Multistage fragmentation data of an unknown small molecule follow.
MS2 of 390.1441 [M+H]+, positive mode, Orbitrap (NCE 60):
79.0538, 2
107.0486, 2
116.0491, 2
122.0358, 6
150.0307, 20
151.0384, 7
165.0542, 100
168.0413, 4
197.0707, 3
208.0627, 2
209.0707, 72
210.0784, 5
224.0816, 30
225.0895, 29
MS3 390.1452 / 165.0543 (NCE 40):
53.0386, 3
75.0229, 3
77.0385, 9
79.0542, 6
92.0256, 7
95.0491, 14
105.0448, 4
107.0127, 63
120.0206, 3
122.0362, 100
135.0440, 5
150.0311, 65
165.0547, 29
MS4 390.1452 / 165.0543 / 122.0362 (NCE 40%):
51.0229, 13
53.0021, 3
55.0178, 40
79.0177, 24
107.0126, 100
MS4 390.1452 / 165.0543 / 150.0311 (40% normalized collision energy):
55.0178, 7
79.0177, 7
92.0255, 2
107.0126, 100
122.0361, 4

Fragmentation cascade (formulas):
C22H20N3O4+, minus C13H11N3O gives C9H9O3+, minus C2H3O gives C7H6O2+
C22H20N3O4+, minus C13H11N3O gives C9H9O3+, minus CH3 gives C8H6O3+
Based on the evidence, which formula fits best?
C22H19N3O4
Putative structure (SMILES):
COc1cccc(OC)c1C(=O)NCc1ccc(-c2nc3ncccc3o2)cc1
Title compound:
2,6-dimethoxy-N-(4-[1,3]oxazolo[4,5-b]pyridin-2-ylbenzyl)benzamide
